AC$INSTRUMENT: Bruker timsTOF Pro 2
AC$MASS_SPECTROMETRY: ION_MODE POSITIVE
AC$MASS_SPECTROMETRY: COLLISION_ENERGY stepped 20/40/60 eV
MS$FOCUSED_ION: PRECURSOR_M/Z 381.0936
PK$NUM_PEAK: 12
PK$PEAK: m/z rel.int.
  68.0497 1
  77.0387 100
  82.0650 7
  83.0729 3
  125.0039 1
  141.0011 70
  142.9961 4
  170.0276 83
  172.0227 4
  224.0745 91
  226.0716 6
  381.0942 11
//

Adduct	[M+H]+
Formula	C17H20N2O4S2
Fragments	224.0745 C11H14NO2S+; 170.0276 C7H8NO2S+; 141.0011 C6H5O2S+; 82.0650 C5H8N+; 77.0387 C6H5+
Diagnostic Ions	77.0387 = phenyl
Smiles	O=S(=O)(NC1CCN(S(=O)(=O)c2ccccc2)CC1)c1ccccc1
